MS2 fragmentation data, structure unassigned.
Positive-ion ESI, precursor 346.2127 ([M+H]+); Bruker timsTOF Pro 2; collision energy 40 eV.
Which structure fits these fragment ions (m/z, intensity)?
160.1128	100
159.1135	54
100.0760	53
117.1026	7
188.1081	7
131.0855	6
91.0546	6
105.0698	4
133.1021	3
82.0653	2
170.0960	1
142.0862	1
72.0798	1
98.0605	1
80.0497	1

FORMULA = C19H27N3O3
SMILES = C1CC(C(=O)N2CCOC(CNC(C)=O)C2)(c2ccccc2)CCN1
